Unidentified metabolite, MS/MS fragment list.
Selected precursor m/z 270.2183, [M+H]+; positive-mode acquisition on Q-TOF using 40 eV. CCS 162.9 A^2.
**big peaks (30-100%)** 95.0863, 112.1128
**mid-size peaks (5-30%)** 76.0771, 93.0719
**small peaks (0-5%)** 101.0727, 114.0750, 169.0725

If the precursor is [M+H]+, then M = 270.2183 - 1.0073 = 269.2110 Da.
10 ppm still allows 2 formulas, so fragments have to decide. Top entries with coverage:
C14H27N3O2 +2.6 ppm, 94%
C7H24FN9O +8.3 ppm, 12%
We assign C14H27N3O2, which fits the MS/MS peaks best (+2.6 ppm; RDBE = 3).
Reading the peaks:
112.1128 C7H14N+, loss of C7H14N2O2
95.0863 C7H11+, loss of C7H17N3O2
76.0771 C3H10NO+, loss of C11H18N2O
Each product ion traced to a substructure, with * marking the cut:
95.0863 *CC1(*)CCCCC1
76.0771 *N(C)CCO
The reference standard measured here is 3-cyclopropyl-1-({1-[(2-hydroxyethyl)(methyl)amino]cyclohexyl}methyl)urea, C14H27N3O2, CN(CCO)C1(CNC(=O)NC2CC2)CCCCC1.
